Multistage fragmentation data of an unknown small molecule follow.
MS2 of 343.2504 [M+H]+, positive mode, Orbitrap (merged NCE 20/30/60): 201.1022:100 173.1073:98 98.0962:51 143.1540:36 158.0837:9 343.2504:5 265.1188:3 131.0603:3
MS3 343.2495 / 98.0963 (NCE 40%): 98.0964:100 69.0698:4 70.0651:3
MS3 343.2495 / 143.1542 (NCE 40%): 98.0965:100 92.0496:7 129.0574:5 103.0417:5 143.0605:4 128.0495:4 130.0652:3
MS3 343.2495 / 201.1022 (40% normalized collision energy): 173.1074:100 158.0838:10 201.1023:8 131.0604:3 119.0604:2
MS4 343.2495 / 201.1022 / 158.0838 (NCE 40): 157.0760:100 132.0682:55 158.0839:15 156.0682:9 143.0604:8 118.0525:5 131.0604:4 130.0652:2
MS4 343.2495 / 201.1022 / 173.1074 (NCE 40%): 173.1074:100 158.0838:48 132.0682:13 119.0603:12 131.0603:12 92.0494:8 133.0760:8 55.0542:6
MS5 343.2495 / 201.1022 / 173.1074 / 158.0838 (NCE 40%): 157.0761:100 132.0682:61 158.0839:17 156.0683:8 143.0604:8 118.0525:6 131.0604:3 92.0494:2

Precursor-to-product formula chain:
C20H31N4O+, minus C14H19N3O gives C6H12N+
C20H31N4O+, minus C12H12N2O gives C8H19N2+
C20H31N4O+, minus C8H18N2 gives C12H13N2O+, minus C2H3O gives C10H10N2+
C20H31N4O+, minus C8H18N2 gives C12H13N2O+, minus CO gives C11H13N2+, minus CH3 gives C10H10N2+
formula: C20H30N4O
smiles: CC(C)(Cc1nc2ccccc2[nH]1)C(=O)N1CCC(CN(C)C)CC1
